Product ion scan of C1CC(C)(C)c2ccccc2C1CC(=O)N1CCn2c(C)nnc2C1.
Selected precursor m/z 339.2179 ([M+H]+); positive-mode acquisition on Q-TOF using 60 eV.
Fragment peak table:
# BIG PEAKS (> 30 %)
117.0702 [C9H9+],137.0826 [C6H9N4+]
# MID-SIZE PEAKS (5–30 %)
84.0563 [C3H6N3+],91.0546 [C7H7+],96.0562 [C4H6N3+],110.0715 [C5H8N3+],115.0547 [C9H7+],129.0701 [C10H9+],131.0860 [C10H11+],139.0981 [C6H11N4+],159.1174 [C12H15+]
# SMALL PEAKS (≤ 5 %)
105.0704 [C8H9+],144.0938 [C11H12+]
